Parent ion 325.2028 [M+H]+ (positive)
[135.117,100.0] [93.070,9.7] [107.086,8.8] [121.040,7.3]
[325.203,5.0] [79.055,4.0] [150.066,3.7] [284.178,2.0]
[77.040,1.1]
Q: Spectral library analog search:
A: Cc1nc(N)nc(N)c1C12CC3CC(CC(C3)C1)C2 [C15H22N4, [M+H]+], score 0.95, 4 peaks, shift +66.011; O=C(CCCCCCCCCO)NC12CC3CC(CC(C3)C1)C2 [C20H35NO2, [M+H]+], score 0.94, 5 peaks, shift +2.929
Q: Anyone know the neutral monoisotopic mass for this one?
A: 324.1950
Q: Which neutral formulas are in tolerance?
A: C19H24N4O (+1.6 ppm), C15H30ClFN2O2 (-7.6 ppm), C13H29ClN4O3 (+8.3 ppm), C16H28N4OS (-8.8 ppm); 25 CHNOPSFCl formulas within 10 ppm
Q: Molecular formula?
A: C19H24N4O
Q: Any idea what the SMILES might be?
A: Cc1ncncc1C(=O)N(CCC#N)C12CC3CC(CC(C3)C1)C2
Q: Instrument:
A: Bruker timsTOF Pro 2
Q: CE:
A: 40 eV
Q: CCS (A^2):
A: 179.6
